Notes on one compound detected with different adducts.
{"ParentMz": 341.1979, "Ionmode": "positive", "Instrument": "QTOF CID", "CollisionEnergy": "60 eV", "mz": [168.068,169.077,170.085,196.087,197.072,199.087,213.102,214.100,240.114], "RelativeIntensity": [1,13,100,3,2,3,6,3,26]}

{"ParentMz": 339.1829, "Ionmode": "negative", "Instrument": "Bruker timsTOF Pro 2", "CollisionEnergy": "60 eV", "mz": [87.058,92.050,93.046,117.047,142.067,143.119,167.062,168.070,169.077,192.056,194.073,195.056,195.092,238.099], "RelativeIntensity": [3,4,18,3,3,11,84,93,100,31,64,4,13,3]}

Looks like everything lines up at 340.1906 from 341.1979 as [M+H]+, 340.1902 from 339.1829 as [M-H]- neutral.
formula: C19H24N4O2
fragments: from the [M-H]- precursor, 194.073 C12H8N3-, 192.056 C12H6N3-, 169.077 C11H9N2-, 168.070 C11H8N2-, 167.062 C11H7N2-
smiles: c1cc(Nc2ccncc2)ccc1C(=O)NC(C)C(=O)NC(C)CC
